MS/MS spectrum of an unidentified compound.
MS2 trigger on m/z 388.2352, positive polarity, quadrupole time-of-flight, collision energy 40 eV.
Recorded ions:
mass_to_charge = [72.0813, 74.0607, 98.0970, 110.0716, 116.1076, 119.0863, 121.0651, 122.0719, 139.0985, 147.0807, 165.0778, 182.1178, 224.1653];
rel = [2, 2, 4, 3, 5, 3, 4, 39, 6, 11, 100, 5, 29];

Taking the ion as [M+H]+, the neutral mass is 388.2352 - 1.0073 = 387.2279 Da.
Neutral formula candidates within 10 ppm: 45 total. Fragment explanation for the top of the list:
C17H30FN5O4 -0.7 ppm, 100%
C18H34N3O4P -2.0 ppm, 100%
C20H29N5O3 +2.3 ppm, 100%
Equal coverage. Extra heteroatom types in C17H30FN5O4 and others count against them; C20H29N5O3 stands (+2.3 ppm, RDBE 9).
Key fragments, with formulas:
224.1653 C13H22NO2+, loss of C7H8N4O
182.1178 C10H16NO2+, loss of C10H14N4O
165.0778 C7H9N4O+, loss of C13H21NO2
147.0807 C10H11O+, loss of C10H19N5O2
139.0985 C6H11N4+, loss of C14H19NO3
122.0719 C6H8N3+, loss of C14H22N2O3
116.1076 C6H14NO+, loss of C14H16N4O2
Interpreted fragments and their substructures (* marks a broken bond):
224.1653 *N(CC(O)COc1cccc(C)c1)C(C)C
182.1178 *N(*)CC(O)COc1cccc(C)c1
165.0778 *C(=O)NCc1nnc2n1CCC2
147.0807 *CC(*)COc1cccc(C)c1
Everything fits Cc1cccc(OCC(O)CN(C(=O)NCc2nnc3n2CCC3)C(C)C)c1, a C20H29N5O3 molecule.
